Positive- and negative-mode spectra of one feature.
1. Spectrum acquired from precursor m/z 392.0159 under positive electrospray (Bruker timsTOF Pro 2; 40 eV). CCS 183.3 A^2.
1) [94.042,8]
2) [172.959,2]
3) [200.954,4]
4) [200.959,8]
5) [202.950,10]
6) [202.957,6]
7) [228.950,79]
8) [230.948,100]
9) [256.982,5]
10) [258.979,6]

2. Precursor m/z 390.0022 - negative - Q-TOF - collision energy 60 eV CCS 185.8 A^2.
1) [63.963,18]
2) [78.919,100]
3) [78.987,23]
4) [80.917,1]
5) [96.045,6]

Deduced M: 391.0086 from 392.0159 as [M+H]+; 391.0095 from 390.0022 as [M-H]-.
Formula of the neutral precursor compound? C14H18BrNO5S
Note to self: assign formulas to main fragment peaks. from the [M+H]+ precursor, 256.982 C10H10BrO3+, 228.950 C8H6BrO3+, 200.954 C7H6BrO2+
SMILES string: CCOc1c(Br)cc(C(=O)NC2CCS(=O)(=O)C2)cc1OC
